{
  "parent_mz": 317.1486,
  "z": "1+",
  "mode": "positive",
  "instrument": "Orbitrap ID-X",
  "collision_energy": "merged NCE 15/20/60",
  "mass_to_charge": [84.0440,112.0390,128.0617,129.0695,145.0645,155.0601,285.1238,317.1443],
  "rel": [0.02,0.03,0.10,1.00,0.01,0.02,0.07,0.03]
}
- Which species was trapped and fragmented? [M+H]+
- Deduce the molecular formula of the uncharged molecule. C17H20N2O4
- Which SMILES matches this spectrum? COC1(CNC(=O)CN2C(=O)CCC2=O)Cc2ccccc2C1
